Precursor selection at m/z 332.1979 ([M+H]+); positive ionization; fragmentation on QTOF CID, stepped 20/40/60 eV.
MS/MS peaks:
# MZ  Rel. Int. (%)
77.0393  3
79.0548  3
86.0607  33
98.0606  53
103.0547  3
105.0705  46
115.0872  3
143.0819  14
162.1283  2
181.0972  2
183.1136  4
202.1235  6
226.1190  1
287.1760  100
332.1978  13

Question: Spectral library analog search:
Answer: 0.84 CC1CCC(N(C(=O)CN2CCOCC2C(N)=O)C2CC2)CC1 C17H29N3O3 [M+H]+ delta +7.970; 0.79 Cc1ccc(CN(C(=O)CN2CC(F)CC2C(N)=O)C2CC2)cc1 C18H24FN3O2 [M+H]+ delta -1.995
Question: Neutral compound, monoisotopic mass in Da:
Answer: 331.1896
Question: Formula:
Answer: C18H25N3O3
Question: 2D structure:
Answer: Cc1ccc(CN(C(=O)CN2CCOCC2C(N)=O)C2CC2)cc1
